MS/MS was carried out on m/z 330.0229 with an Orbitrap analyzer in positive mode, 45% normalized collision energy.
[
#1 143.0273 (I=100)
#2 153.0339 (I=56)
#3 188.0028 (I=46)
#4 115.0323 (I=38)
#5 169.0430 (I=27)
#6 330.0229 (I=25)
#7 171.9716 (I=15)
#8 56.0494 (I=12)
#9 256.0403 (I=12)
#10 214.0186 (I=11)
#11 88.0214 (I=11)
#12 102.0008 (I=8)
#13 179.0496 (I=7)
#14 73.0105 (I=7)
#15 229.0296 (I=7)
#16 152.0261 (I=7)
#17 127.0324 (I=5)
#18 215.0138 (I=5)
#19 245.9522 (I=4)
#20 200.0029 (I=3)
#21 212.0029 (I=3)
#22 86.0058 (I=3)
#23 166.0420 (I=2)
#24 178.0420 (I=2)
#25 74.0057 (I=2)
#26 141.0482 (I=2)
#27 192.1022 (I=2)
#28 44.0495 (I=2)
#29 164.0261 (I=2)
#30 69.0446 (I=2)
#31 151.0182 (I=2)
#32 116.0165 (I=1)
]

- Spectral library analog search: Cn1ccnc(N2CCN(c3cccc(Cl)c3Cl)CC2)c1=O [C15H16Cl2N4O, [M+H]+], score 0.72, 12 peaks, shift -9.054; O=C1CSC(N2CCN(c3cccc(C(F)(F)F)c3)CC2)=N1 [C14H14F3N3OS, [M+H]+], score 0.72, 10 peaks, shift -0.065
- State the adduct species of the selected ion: [M+H]+
- What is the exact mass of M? 329.0156
- Determine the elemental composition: C13H13Cl2N3OS
- Precursor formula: C13H14Cl2N3OS+
- Which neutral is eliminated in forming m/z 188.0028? C5H6N2OS
- What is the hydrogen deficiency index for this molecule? 8
- Which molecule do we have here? 2-[4-(3,4-dichlorophenyl)-1-piperazinyl]-1,3-thiazol-4(5H)-one
- Structure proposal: O=C1CSC(N2CCN(c3ccc(Cl)c(Cl)c3)CC2)=N1
